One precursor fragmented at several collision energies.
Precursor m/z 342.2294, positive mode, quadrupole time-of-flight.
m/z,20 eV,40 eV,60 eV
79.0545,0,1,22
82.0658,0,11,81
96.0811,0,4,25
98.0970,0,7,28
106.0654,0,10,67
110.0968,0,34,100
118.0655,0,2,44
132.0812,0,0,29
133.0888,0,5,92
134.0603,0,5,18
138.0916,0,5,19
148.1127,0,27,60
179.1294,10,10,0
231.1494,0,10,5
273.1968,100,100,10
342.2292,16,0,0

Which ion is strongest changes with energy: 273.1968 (C17H25N2O+) at the low end, 110.0968 (C7H12N+) at the high end.
Question: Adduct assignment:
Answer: [M+H]+
Question: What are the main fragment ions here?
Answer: 273.1968 C17H25N2O+, 179.1294 C9H15N4+, 148.1127 C10H14N+, 138.0916 C8H12NO+, 134.0603 C8H8NO+, 133.0888 C9H11N+, 132.0812 C9H10N+, 118.0655 C8H8N+
Question: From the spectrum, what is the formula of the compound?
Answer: C19H27N5O
Question: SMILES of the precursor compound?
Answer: CC(C)c1ccccc1NC(=O)CN1CCC(Cn2ccnn2)CC1
